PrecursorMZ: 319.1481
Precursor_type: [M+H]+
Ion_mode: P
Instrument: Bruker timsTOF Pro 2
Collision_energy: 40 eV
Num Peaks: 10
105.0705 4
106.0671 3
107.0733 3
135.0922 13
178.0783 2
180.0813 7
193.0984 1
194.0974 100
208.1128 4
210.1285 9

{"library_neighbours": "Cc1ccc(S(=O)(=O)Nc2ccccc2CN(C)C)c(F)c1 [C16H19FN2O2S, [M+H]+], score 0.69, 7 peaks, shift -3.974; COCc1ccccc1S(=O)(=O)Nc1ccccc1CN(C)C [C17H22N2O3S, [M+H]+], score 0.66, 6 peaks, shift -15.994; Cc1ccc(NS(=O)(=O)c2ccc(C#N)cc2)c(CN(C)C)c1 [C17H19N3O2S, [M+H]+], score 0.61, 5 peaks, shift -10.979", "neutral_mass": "318.1402", "formula": "C17H22N2O2S", "groups": "tertiary amine; aniline nitrogen; sulfonamide; benzene ring", "smiles": "Cc1ccc(S(=O)(=O)Nc2ccccc2CN(C)C)c(C)c1"}
